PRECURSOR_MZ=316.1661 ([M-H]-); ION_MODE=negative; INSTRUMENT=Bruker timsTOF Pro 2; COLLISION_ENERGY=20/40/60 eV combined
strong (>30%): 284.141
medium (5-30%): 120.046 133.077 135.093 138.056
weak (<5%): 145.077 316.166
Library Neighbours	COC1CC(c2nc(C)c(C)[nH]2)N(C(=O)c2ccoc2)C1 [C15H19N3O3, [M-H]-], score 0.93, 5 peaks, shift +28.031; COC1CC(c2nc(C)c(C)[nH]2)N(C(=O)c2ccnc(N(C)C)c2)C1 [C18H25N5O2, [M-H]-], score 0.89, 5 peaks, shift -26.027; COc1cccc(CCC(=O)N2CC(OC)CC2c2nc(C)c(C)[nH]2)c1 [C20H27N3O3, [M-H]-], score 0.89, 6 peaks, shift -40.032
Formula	C17H23N3O3
Fragments	284.141 C16H18N3O2-; 145.077 C9H9N2-; 138.056 C7H8NO2-; 135.093 C8H11N2-; 133.077 C8H9N2-; 120.046 C7H6NO-
Name	2-[(2S,4R)-1-(2,4-dimethylfuran-3-carbonyl)-4-methoxypyrrolidin-2-yl]-4,5-dimethyl-1H-imidazole
Smiles	COC1CC(c2nc(C)c(C)[nH]2)N(C(=O)c2c(C)coc2C)C1
